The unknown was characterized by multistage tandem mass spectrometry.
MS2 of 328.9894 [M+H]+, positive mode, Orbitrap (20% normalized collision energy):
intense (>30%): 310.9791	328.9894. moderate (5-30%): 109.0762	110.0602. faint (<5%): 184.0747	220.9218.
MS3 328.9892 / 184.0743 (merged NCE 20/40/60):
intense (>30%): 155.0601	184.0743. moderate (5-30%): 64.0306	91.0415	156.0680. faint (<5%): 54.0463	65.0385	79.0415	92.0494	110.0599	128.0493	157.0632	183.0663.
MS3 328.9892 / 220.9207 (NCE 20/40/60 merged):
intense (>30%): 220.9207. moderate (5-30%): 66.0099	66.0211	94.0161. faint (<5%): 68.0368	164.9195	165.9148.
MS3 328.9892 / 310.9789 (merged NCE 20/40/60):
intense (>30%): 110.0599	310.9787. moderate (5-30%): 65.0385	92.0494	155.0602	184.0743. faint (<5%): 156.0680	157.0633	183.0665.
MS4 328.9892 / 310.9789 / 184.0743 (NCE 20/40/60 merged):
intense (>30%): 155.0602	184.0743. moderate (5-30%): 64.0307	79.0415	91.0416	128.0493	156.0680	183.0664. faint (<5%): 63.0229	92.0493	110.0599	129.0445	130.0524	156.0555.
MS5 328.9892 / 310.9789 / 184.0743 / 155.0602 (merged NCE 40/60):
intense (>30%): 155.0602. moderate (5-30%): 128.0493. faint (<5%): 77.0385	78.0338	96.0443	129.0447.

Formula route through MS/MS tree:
C10H10IN4O+, minus H2IO gives C10H8N4+
C10H10IN4O+, minus C6H8N2 gives C4H2IN2O+
C10H10IN4O+, minus H2O gives C10H8IN4+, minus I gives C10H8N4+, minus HN2 gives C10H7N2+
FORMULA	C10H9IN4O
SMILES	O=C(NCc1ccccn1)c1[nH]ncc1I
